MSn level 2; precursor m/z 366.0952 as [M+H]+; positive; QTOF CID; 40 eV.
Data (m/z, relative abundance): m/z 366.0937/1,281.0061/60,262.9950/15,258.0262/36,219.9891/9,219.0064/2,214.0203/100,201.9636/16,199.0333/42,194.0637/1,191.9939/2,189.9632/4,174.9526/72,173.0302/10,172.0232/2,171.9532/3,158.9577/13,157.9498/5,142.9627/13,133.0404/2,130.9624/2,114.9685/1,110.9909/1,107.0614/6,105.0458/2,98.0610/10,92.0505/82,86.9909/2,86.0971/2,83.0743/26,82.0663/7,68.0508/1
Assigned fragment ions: 281.0061 C11H9N2O3S2+; 262.9950 C11H7N2O2S2+; 258.0262 C10H12NO3S2+; 201.9636 C6H4NO3S2+; 199.0333 C11H7N2S+; 174.9526 C5H3O3S2+; 92.0505 C6H6N+; 83.0743 C5H9N+
Which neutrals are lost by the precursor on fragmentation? C5H11N (piperidine) to 281.0061
What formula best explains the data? C16H19N3O3S2
What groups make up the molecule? amide, sulfonamide, pyridine, piperidine, thiophene
Title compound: 3-(piperidine-1-sulfonyl)-N-[(pyridin-2-yl)methyl]thiophene-2-carboxamide
Compound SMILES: O=C(NCc1ccccn1)c1sccc1S(=O)(=O)N1CCCCC1
